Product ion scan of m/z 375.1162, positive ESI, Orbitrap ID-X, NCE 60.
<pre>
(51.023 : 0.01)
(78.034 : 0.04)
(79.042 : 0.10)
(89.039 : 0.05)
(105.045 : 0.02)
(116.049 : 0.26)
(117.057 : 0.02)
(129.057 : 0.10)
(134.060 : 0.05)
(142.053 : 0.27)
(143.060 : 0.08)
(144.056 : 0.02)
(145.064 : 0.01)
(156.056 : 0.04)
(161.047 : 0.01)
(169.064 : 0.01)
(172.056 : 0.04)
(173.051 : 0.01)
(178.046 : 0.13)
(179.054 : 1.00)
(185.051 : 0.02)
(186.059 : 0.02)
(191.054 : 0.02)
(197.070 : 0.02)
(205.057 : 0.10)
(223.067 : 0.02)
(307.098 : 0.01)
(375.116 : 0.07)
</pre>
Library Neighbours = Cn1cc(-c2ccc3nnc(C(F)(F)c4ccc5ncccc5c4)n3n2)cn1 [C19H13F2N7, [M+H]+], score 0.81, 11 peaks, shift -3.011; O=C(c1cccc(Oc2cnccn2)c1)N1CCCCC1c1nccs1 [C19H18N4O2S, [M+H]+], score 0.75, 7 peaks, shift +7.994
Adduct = [M+H]+
Formula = C20H12F2N6
Smiles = FC(F)(c1ccc2ncccc2c1)c1nnc2ccc(-c3ccncc3)nn12
